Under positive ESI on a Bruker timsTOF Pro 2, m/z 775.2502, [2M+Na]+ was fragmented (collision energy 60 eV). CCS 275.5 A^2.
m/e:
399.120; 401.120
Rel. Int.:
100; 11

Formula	C18H21ClN4O3
